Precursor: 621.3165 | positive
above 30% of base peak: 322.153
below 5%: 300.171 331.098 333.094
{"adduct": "[2M+Na]+", "neutral_mass": "299.1634", "formula": "C17H21N3O2", "fragments": "322.153 C17H21N3NaO2+", "instrument": "Bruker timsTOF Pro 2", "collision_energy": "20 eV", "ccs": "236.7"}
